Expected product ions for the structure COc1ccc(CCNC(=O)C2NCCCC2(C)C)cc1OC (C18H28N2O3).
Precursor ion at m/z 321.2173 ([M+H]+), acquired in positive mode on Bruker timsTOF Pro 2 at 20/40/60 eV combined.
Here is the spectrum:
* 84.081 8
* 96.081 4
* 97.089 6
* 112.113 100
* 321.218 24
CCS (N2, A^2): 172.5
